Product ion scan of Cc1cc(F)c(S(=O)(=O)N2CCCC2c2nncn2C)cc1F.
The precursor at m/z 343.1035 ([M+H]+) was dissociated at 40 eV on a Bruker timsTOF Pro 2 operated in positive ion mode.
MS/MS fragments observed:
m/z 84.0562  52 / 127.0364  266 / 143.0313  241 / 155.0428  101 / 190.9981  999 / 260.0561  307.
CCS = 171.6
